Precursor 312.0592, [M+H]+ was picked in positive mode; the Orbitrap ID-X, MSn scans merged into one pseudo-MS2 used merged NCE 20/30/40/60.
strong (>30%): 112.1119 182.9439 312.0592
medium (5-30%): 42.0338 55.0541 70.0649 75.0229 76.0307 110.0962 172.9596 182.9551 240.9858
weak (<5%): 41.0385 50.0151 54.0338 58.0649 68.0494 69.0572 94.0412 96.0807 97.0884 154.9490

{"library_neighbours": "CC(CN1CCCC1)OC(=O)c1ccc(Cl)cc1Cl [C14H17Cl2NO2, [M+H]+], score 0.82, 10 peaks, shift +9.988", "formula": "C14H18BrNO2", "fragments": "240.9858 C10H10BrO2+; 182.9439 C7H4BrO+; 112.1119 C7H14N+", "diagnostic_ions": "70.0649 = pyrrolinium (proline/pyrrolidine immonium)", "groups": "ester; tertiary amine; benzene ring; pyrrolidine; aryl bromide", "smiles": "C(=O)(OC(C)CN1CCCC1)c1ccc(Br)cc1"}
